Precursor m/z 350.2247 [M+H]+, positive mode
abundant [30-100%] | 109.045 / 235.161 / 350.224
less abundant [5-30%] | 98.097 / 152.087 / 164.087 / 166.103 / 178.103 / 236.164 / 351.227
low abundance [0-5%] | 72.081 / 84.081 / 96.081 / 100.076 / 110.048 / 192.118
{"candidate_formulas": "C17H33FNO3P (-2.2 ppm), C19H28FN3O2 (+2.5 ppm), C11H27N9O4 (-3.4 ppm), C22H27N3O (+5.8 ppm); 22 CHNOPSFCl formulas within 10 ppm", "formula": "C19H28FN3O2", "diagnostic_ions": "109.045 = fluorobenzyl; 100.076 = methylene-morpholinium", "groups": "amide; tertiary amine; benzene ring; morpholine; aryl fluoride", "smiles": "CC(C(=O)N1CCOCC1)N1CCCN(Cc2ccccc2F)CC1", "instrument": "Bruker timsTOF Pro 2", "collision_energy": "20/40/60 eV combined"}
